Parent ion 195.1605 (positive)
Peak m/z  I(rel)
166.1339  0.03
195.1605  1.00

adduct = [M+H]+
formula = C10H18N4
precursor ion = C10H19N4+
fragments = 166.1339 C9H16N3+
smiles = CC(C)c1nnc2n1CC(CN)CC2
instrument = Orbitrap ID-X
collision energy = 20% (normalized)
